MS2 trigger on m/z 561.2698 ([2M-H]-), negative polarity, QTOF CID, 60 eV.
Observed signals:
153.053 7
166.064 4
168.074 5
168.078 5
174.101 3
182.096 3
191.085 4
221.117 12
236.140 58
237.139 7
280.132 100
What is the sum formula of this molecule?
C13H19N3O4
Best-matching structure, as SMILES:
COCc1nc(OC)cc(N2CCC(C(=O)O)CC2)n1
Name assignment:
1-[6-methoxy-2-(methoxymethyl)pyrimidin-4-yl]piperidine-4-carboxylic acid
